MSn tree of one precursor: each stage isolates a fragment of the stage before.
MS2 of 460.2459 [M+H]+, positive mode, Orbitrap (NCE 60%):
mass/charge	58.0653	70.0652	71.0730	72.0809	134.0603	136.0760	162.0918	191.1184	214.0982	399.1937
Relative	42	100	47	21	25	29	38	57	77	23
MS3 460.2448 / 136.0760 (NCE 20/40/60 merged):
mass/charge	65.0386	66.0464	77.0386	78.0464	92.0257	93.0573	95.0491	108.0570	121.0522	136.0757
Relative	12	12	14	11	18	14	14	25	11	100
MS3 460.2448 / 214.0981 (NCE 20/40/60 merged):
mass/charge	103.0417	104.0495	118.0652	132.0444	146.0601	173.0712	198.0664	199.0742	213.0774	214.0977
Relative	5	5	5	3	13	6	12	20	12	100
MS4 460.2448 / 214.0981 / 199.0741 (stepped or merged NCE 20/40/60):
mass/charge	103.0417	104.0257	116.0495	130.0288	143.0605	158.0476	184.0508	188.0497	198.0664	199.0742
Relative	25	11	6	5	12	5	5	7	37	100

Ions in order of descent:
C25H30N7O2+, minus C17H20N6O gives C8H10NO+
1. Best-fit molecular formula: C25H29N7O2
2. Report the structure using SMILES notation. COc1cc(N2CCN(C)CC2)ccc1Nc1ncc2c(n1)N(C)c1ccccc1C(=O)N2C
3. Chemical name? ERK5-IN-1
